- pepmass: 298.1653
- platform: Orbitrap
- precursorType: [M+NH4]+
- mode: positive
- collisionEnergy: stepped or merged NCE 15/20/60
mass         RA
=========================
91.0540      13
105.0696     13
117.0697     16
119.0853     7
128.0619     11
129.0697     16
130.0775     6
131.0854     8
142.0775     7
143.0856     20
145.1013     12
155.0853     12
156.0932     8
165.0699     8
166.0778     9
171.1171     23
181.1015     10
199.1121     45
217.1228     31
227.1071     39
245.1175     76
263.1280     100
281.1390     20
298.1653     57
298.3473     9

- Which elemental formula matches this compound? C15H20O5
- Key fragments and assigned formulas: 281.1390 C15H21O5+; 263.1280 C15H19O4+; 245.1175 C15H17O3+; 227.1071 C15H15O2+; 217.1228 C14H17O2+; 199.1121 C14H15O+; 171.1171 C13H15+; 143.0856 C11H11+
- What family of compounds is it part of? Prenol lipids / Terpene lactones
- What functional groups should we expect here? lactone, aldehyde, alcohol
- Deduced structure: C=C1C(=O)OC2C1C(O)CC1(C)C(O)CCC(C=O)C21
- Which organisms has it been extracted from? Centaurea zuccariniana
